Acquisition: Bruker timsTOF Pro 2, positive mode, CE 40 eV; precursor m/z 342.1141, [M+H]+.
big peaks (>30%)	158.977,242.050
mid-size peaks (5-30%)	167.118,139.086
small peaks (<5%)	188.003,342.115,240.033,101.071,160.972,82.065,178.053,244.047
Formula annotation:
C16H21Cl2N3O
Predicted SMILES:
O=C1NCCCN1C1CCN(Cc2cc(Cl)cc(Cl)c2)CC1
